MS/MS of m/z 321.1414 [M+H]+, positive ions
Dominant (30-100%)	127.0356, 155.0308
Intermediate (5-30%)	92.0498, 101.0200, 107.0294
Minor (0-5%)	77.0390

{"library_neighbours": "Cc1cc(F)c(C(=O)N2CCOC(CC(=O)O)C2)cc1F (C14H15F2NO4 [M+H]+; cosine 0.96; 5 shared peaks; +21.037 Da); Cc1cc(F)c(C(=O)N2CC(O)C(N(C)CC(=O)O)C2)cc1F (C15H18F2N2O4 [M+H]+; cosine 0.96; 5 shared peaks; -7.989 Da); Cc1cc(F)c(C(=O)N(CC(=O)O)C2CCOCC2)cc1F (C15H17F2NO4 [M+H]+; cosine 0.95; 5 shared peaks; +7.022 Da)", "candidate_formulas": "C12H16N8O3 (-1.3 ppm), C17H18F2N2O2 (+1.5 ppm), C20H20N2S (-1.9 ppm), C10H15F3N8O (+6.3 ppm), C10H23F2N2O5P (+8.9 ppm); 47 CHNOPSFCl formulas within 10 ppm", "formula": "C17H18F2N2O2", "rdbe": "9", "smiles": "COCCN(Cc1ccccn1)C(=O)c1cc(F)c(C)cc1F", "instrument": "Bruker timsTOF Pro 2", "collision_energy": "60 eV", "ccs": "170.7"}
